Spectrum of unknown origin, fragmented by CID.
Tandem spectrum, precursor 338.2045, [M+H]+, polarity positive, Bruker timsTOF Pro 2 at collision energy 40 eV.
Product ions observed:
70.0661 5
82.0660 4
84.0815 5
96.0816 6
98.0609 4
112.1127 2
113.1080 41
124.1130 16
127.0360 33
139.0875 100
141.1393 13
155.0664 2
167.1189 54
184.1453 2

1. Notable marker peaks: 70.0661 = pyrrolinium (proline/pyrrolidine immonium)
2. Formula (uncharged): C18H25F2N3O
3. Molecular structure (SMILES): CCC(NC(=O)N1CCC(N2CCCC2)C1)c1cc(F)ccc1F
